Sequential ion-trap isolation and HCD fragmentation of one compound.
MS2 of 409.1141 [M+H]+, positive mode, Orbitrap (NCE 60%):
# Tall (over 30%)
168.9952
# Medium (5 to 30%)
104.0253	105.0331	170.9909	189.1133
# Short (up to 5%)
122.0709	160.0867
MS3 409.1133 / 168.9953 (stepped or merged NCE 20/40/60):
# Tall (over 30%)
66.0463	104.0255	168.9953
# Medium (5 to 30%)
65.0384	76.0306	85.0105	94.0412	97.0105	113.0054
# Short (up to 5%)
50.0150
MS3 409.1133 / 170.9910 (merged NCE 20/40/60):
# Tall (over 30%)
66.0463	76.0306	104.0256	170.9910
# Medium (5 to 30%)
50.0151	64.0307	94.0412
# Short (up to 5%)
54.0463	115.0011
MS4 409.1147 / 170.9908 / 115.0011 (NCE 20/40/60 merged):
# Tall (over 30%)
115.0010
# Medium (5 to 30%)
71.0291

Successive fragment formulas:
C18H19F2N4O3S+, minus C11H14F2N4 gives C7H5O3S+
C18H19F2N4O3S+, minus C11H15FN4O gives C7H4FO2S+, minus C2O2 gives C5H4FS+
formula: C18H18F2N4O3S
smiles: O=C(c1ccccc1S(=O)(=O)C(F)F)N1CC2CN(c3cnccn3)CC2C1
